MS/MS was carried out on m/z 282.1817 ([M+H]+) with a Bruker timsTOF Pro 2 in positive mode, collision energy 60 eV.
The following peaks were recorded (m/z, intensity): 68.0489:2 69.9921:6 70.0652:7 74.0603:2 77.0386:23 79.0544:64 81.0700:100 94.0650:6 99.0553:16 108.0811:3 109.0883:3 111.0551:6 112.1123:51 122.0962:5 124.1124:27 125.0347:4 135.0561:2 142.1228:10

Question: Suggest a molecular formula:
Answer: C14H23N3O3
Question: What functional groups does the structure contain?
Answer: amide, alcohol, tertiary amine
Question: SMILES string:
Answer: Cc1cc(NC(=O)CCN(C)CC2(O)CCCC2)no1
Question: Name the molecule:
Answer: 3-{[(1-hydroxycyclopentyl)methyl](methyl)amino}-N-(5-methyl-1,2-oxazol-3-yl)propanamide
